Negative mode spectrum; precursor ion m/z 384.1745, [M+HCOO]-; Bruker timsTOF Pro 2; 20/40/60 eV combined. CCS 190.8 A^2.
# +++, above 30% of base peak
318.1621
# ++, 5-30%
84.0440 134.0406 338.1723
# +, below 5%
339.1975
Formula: C17H23F2N3O2
Smiles: CC(=O)N1CCN(CCNC(=O)CCc2cccc(F)c2F)CC1
